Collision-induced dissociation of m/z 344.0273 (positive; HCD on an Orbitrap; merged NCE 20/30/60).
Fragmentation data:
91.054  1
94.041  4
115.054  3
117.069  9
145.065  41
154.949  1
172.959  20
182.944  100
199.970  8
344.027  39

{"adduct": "[M+H-H2O]+", "formula": "C17H16BrNO3", "smiles": "O=C(NCC1(O)CCOc2ccccc21)c1cccc(Br)c1"}
